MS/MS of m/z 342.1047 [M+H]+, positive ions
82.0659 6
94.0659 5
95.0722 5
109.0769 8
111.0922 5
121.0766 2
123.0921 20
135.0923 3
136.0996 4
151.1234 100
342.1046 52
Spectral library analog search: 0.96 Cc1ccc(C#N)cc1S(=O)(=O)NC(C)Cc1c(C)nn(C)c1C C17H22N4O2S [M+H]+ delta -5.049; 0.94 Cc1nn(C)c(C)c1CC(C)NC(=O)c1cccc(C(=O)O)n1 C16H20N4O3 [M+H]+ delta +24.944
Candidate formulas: C15H20ClN3O2S (+2.8 ppm), C16H12F5N3 (+6.7 ppm), C12H21ClF5NS (-8.5 ppm); 80 CHNOPSFCl formulas within 10 ppm
What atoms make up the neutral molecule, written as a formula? C15H20ClN3O2S
Identify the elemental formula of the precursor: C15H21ClN3O2S+
Can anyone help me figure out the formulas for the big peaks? 151.1234 C9H15N2+; 136.0996 C8H12N2+; 123.0921 C7H11N2+; 111.0922 C6H11N2+; 109.0769 C6H9N2+; 94.0659 C6H8N+
Which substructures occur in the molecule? sulfonamide; benzene ring; pyrazole; aryl chloride
Proposed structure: c1(C)c(CC(C)NS(=O)(=O)c2ccc(Cl)cc2)c(C)nn1C
Instrument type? Bruker timsTOF Pro 2
Energy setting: stepped 20/40/60 eV
Collision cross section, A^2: 177.3
